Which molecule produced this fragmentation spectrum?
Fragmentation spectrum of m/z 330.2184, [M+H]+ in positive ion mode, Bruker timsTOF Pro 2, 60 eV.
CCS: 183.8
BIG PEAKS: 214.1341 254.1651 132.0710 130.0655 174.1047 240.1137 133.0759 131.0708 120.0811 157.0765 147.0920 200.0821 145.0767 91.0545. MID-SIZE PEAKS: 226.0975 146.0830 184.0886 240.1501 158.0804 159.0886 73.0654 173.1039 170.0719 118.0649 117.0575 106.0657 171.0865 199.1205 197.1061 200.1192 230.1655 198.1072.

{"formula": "C19H27N3O2", "smiles": "c1(C(C)(C)C)cc(NC(=O)C(CC)OC)n(-c2ccccc2C)n1"}
